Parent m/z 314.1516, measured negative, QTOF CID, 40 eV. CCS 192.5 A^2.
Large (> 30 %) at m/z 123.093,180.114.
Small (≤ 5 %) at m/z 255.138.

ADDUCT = [M-H]-
FORMULA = C17H21N3O3
PRECURSOR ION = C17H20N3O3-
GROUPS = carboxylic acid; amide; benzene ring; pyrazole
SMILES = CC(C)c1cc(C(=O)N(C)Cc2ccc(C(=O)O)cc2)n(C)n1
